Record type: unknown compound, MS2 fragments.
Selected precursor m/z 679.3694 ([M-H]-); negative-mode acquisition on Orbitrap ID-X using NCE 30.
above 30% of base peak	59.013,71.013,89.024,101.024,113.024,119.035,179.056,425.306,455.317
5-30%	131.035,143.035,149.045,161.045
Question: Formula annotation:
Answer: C36H56O12
Question: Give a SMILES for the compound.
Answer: CC1(C)CCC2(C(=O)O)CCC3(CO)C(=CCC4C5(C)CC(O)C(OC6OC(CO)C(O)C(O)C6O)C(C)(C(=O)O)C5CCC43C)C2C1
Question: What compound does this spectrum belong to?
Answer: Tenuifolin
Question: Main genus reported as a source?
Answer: Polygala
